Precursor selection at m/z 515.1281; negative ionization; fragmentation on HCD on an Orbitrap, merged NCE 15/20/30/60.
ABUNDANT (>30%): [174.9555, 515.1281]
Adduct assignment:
[M+Cl]-
Formula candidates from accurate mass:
C24H30Cl2N2O4 (+0.9 ppm), C22H29ClN4O4S (-2.3 ppm), C15H35Cl2N6O3PS (-4.0 ppm); 170 CHNOPSFCl formulas within 5 ppm
Molecular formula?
C22H29ClN4O4S
Compound:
1-{[1-(4-CHLOROPHENYL)-3,5-DIMETHYL-1H-PYRAZOL-4-YL]SULFONYL}-N-[(OXOLAN-2-YL)METHYL]PIPERIDINE-4-CARBOXAMIDE
Identify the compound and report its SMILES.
Cc1nn(-c2ccc(Cl)cc2)c(C)c1S(=O)(=O)N1CCC(C(=O)NCC2CCCO2)CC1
